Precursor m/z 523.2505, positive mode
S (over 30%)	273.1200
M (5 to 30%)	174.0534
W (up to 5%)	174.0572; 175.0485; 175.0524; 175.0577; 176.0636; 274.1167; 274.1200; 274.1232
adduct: [2M+Na]+
formula: C13H18N2O3
name: (2R)-2-[(4-ethylpyridin-2-yl)formamido]-3-methylbutanoic acid
smiles: O=C(NC(C(=O)O)C(C)C)c1cc(CC)ccn1
instrument: Bruker timsTOF Pro 2
collision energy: stepped 20/40/60 eV
